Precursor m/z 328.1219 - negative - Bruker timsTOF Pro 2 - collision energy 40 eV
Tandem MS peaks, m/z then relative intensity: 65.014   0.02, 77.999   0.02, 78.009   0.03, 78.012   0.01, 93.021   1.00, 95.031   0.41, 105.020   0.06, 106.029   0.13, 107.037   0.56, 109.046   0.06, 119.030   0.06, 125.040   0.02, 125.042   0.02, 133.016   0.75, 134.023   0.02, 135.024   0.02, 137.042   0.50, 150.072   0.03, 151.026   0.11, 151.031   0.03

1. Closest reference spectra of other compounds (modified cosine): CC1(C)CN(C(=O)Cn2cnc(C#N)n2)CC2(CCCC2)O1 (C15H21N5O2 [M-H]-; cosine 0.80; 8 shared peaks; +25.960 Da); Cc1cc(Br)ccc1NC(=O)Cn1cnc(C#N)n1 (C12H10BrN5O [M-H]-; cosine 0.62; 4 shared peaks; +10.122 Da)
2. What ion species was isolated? [M-H]-
3. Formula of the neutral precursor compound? C16H16FN5O2
4. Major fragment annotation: 137.042 C8H6FO-, 133.016 C5HN4O-, 119.030 C8H4F-, 109.046 C7H6F-, 107.037 C4H3N4-, 106.029 C6H4NO-, 105.020 C4HN4-, 95.031 C6H4F-
5. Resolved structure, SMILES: C1(C)CN(C(=O)Cn2cnc(C#N)n2)CC(c2ccc(F)cc2)O1
6. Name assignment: 1-{2-[2-(4-fluorophenyl)-6-methylmorpholin-4-yl]-2-oxoethyl}-1H-1,2,4-triazole-3-carbonitrile
